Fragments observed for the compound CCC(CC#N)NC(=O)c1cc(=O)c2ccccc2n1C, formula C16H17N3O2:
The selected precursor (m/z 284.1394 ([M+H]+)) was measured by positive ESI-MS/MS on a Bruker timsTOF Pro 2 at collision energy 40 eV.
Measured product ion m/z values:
284.140 / 18 | 243.114 / 28 | 215.118 / 10 | 211.087 / 2 | 203.082 / 42 | 188.107 / 4 | 186.055 / 6 | 175.087 / 3 | 171.056 / 31 | 160.076 / 85 | 159.068 / 100 | 158.061 / 21 | 146.060 / 8 | 144.045 / 26 | 134.060 / 2 | 132.081 / 4 | 130.066 / 13 | 118.066 / 4 | 117.058 / 6 | 89.039 / 4
